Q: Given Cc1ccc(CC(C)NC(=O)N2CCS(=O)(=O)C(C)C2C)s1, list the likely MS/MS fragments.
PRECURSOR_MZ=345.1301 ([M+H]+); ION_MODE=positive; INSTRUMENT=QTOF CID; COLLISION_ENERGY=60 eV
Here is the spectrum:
111.027 (100)
139.058 (17)
97.011 (12)
124.035 (10)
84.081 (8)
91.055 (7)
105.070 (7)
113.023 (6)
123.027 (6)
164.075 (6)
77.039 (6)
79.055 (5)
70.065 (5)
106.077 (4)
99.027 (4)
78.047 (4)
CCS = 177.6
